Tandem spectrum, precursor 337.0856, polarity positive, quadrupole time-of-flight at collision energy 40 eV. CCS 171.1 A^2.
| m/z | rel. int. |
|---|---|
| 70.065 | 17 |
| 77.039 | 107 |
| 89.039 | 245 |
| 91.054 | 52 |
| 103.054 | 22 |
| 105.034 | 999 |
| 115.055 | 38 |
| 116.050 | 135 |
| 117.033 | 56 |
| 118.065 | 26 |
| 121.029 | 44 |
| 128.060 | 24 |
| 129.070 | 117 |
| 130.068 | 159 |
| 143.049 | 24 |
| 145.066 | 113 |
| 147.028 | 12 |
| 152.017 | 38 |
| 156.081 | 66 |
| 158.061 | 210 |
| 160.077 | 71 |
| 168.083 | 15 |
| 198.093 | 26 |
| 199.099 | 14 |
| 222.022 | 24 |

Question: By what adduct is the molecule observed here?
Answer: [M+H]+
Question: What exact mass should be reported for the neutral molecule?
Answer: 336.0780
Question: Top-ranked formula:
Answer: C15H16N2O5S
Question: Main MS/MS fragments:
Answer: 160.077 C10H10NO+, 158.061 C10H8NO+, 116.050 C8H6N+, 77.039 C6H5+
Question: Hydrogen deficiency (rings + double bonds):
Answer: 9
Question: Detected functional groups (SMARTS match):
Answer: carboxylic acid, sulfonamide, benzene ring
Question: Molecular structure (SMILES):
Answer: C=CCN(CC(=O)O)S(=O)(=O)c1nc(C)oc1-c1ccccc1
